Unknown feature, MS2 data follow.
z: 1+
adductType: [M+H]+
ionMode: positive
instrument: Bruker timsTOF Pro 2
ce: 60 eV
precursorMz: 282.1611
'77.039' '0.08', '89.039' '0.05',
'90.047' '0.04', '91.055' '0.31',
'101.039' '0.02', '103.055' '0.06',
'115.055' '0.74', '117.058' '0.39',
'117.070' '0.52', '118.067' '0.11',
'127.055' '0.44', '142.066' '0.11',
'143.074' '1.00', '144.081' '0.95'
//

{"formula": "C17H19N3O", "smiles": "N#CC1(C(=O)NCCc2c[nH]c3ccccc23)CCCC1"}
